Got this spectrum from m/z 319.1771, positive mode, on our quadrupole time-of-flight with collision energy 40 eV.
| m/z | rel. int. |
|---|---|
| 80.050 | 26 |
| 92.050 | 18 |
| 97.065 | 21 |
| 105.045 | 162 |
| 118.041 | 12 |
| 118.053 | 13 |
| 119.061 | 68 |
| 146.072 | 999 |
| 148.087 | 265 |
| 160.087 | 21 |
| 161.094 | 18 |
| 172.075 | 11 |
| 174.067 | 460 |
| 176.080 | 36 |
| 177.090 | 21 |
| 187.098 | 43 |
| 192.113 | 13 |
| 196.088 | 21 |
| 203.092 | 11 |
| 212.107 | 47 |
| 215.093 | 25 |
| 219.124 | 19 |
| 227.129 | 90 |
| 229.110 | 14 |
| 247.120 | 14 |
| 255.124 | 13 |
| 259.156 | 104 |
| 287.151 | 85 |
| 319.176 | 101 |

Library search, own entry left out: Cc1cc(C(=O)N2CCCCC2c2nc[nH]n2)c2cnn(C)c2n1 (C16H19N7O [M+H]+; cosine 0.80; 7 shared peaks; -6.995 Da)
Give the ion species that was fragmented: [M+H]+
Give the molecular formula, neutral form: C16H22N4O3
Which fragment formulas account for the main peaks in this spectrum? 174.067 C9H8N3O+; 148.087 C8H10N3+; 146.072 C8H8N3+
Which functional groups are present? amide, methoxy, pyridine, pyrrolidine, pyrazole
Proposed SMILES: COCC1CC(OC)CN1C(=O)c1cc(C)nc2c1cnn2C
Putative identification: (2S,4R)-1-{1,6-dimethyl-1H-pyrazolo[3,4-b]pyridine-4-carbonyl}-4-methoxy-2-(methoxymethyl)pyrrolidine
